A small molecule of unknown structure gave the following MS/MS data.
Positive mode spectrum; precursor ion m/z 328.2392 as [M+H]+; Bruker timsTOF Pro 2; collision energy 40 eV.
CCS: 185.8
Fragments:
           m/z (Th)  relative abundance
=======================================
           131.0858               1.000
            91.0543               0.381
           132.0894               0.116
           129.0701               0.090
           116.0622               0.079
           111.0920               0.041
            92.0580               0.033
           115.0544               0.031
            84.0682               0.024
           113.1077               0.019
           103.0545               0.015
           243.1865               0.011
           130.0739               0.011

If [M+H]+ is correct, the neutral compound is 328.2392 - 1.0073 = 327.2319 Da.
Filtering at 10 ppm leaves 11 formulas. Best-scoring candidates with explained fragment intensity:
C17H30FN3O2 -0.9 ppm, 38%
C18H34NO2P -2.4 ppm, 21%
C20H29N3O +2.6 ppm, 91%
C13H26FN9 +7.3 ppm, 85%
C17H33N3OS -7.7 ppm, 25%
Formula C20H29N3O matches the most product ion signal (+2.6 ppm, 8 rings plus double bonds).
Main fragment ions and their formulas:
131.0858 C10H11+, loss of C10H19N3O
129.0701 C10H9+, loss of C10H21N3O
116.0622 C9H8+, loss of C11H22N3O
115.0544 C9H7+, loss of C11H23N3O
111.0920 C6H11N2+, loss of C14H19NO
91.0543 C7H7+, loss of C13H23N3O; benzyl/tropylium
The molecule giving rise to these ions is CC(=Cc1ccccc1)CN1CCN(C(C)C(=O)NC2CC2)CC1 (C20H29N3O).
Be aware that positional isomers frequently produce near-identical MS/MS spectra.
